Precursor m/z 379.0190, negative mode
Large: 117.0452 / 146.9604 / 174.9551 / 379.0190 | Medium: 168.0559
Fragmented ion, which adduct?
[M-H]-
Neutral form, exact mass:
380.0273
Candidate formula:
C18H13BrN4O
Which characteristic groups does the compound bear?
amide; nitrile; benzene ring; imidazole; aryl bromide
Structural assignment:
Cc1cc(NC(=O)c2cn(-c3ccc(C#N)cc3)cn2)ccc1Br
Which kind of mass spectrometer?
Orbitrap ID-X
Which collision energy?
merged NCE 20/30/60
